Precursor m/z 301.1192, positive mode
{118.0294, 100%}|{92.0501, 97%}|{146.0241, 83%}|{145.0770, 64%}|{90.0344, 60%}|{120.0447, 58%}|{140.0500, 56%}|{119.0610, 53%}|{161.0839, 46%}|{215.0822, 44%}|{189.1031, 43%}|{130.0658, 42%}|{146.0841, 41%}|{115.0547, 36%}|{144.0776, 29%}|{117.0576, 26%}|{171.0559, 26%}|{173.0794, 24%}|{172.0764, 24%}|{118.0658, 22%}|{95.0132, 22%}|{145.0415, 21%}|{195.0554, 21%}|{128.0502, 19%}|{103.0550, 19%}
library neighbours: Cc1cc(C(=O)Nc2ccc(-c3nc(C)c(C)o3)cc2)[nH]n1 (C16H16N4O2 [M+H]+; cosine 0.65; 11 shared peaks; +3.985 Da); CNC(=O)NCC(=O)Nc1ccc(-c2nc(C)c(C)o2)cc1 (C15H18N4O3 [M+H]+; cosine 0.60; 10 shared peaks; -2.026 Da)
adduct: [M+H]+
candidate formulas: C16H16N2O4 (+3.1 ppm), C11H16F4N2O3 (+7.4 ppm), C15H19F2O2P (+9.5 ppm); 43 CHNOPSFCl formulas within 10 ppm
formula: C16H16N2O4
fragments: 146.0241 C8H4NO2+; 145.0770 C9H9N2+; 118.0294 C7H4NO+; 92.0501 C6H6N+; 90.0344 C6H4N+
smiles: Cc1nc(-c2cccc(NC(=O)C3(C(=O)O)CC3)c2)oc1C
instrument: Bruker timsTOF Pro 2
collision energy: 60 eV
ccs: 173.5
